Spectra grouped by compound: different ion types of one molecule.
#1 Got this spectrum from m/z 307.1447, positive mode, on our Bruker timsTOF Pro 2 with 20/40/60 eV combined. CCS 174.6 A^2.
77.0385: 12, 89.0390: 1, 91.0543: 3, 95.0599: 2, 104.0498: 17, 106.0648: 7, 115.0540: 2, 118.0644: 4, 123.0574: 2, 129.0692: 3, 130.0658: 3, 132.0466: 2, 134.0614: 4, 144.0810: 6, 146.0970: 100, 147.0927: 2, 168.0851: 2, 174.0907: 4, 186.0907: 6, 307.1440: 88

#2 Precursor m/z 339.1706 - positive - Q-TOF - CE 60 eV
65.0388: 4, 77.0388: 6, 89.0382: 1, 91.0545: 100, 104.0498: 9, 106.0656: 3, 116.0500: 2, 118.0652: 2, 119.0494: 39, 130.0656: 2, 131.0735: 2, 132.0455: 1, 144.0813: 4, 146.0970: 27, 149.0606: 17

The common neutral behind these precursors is 338.1636 from 307.1447 as [M+H-CH3OH]+; 338.1633 from 339.1706 as [M+H]+.
Q: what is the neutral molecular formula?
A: C20H22N2O3
Q: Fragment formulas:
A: from the [M+H-CH3OH]+ precursor, 146.0970 C10H12N+, 144.0810 C10H10N+, 106.0648 C7H8N+, 104.0498 C7H6N+, 77.0385 C6H5+
Q: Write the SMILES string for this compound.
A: COCc1ccccc1C(=O)NC1CCCN(c2ccccc2)C1=O
